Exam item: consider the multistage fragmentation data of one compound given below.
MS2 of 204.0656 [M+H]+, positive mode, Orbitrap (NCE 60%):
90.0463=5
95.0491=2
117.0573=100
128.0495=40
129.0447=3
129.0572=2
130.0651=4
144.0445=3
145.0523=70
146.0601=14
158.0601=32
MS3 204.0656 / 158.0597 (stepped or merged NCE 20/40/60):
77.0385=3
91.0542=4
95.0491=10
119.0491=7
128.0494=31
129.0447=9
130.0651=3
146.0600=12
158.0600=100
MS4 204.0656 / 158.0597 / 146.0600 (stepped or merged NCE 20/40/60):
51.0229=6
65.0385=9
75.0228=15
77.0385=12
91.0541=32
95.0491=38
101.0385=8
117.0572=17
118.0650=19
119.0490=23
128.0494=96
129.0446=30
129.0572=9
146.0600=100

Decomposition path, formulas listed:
C11H10NO3+, minus CH2O2 gives C10H8NO+, minus C gives C9H8NO+
{"formula": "C11H9NO3", "smiles": "OC(=O)COc1cccc2cccnc12"}
